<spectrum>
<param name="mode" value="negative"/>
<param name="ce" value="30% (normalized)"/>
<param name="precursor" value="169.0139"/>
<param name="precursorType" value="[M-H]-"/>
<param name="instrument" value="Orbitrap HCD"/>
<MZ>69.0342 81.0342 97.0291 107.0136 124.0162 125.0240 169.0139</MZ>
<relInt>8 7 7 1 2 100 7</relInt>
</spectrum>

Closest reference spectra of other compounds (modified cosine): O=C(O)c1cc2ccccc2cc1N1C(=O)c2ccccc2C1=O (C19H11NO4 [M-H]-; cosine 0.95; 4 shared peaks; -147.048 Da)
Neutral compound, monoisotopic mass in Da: 170.0215
Which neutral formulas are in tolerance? C5H8F2O2S (-0.8 ppm), C7H6O5 (-2.0 ppm)
Deduce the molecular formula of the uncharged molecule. C7H6O5
Which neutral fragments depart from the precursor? CO2 (carbon dioxide) to 125.0240
Class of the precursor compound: Benzene and substituted derivatives / Benzoic acids and derivatives
Structural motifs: carboxylic acid; phenol; benzene ring
Elucidated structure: c1(O)c(O)cc(C(=O)O)cc1O
Q: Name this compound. Gallic acid
What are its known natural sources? Vitis vinifera, Camellia sinensis and 308 more
